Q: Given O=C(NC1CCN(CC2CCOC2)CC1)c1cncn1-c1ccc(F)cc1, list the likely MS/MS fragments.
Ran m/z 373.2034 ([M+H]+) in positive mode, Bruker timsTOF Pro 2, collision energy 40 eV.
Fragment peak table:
(98.097,37) C6H12N+
(163.068,18) C9H8FN2+
(168.140,5) C10H18NO+
(189.047,100) C10H6FN2O+
(211.145,6) C11H19N2O2+
(258.104,18) C14H13FN3O+
(272.120,11) C15H15FN3O+
(373.203,11) C20H26FN4O2+
